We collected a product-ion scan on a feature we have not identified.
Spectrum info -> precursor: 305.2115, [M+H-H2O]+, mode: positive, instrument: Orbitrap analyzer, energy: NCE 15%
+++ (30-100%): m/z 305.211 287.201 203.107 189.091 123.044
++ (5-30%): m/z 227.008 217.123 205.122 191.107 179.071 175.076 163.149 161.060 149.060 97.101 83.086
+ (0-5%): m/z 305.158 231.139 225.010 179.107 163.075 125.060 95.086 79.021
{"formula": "C19H30O4", "class": "Fatty Acyls / Fatty alcohols", "name": "1-(3,5-dihydroxyphenyl)-12-hydroxytridecan-2-one", "smiles": "C(CCCCCCCCC(=O)Cc1cc(O)cc(O)c1)C(C)O"}
